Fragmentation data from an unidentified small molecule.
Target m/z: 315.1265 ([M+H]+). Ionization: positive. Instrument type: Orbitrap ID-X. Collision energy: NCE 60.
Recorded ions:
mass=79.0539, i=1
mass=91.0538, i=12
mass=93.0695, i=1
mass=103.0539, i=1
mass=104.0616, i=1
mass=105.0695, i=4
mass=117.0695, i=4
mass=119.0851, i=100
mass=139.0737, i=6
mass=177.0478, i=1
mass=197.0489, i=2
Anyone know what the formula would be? C16H18N4OS
Suggested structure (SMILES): O=c1nc2[nH]nc(SCc3cc(C)ccc3C)n2c(C)c1C
